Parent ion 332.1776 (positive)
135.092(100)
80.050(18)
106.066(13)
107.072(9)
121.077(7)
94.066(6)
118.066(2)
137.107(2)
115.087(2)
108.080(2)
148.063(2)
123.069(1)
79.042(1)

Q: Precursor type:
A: [M+H]+
Q: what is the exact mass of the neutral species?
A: 331.1696
Q: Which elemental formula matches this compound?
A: C18H22FN3O2
Q: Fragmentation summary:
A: 106.066 C4H9FNO+
Q: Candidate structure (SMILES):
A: c1(C(=O)N2CC(c3ccccc3)C(F)(CO)C2)ccn(C(C)C)n1
Q: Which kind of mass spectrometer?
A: Bruker timsTOF Pro 2
Q: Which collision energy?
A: 40 eV
Q: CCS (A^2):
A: 176.0
